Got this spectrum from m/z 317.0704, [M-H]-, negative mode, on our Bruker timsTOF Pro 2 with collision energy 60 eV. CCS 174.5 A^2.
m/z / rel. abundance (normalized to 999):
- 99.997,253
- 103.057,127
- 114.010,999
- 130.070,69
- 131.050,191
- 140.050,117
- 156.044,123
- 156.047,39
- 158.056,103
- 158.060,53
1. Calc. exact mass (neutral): 318.0771
2. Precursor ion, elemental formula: C16H14ClN2O3-
3. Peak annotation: 131.050 C9H7O-; 114.010 C5H5ClN-; 99.997 C4H3ClN-
4. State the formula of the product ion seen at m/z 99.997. C4H3ClN-
5. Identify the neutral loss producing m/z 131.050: C7H7ClN2O2
6. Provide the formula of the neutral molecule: C16H15ClN2O3
7. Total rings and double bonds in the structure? 10
8. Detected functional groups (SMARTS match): carboxylic acid; amide; benzene ring; aryl chloride
9. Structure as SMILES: Cn1cc(Cl)cc1C(=O)N1Cc2ccccc2CC1C(=O)O
10. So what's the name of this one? 2-(4-chloro-1-methyl-1H-pyrrole-2-carbonyl)-1,2,3,4-tetrahydroisoquinoline-3-carboxylic acid
